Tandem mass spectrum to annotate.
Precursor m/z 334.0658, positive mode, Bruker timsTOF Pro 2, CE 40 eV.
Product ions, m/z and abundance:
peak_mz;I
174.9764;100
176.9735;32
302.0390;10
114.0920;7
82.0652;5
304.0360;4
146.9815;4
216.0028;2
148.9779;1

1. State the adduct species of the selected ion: [M+H]+
2. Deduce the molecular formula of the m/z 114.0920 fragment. C6H12NO+
3. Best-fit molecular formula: C14H14ClF2NO4
4. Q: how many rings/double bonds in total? 7
5. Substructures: carboxylic acid, amide, methoxy, benzene ring, pyrrolidine, aryl fluoride, aryl chloride
6. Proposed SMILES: COCC1(C(=O)O)CCCN1C(=O)c1ccc(F)c(Cl)c1F
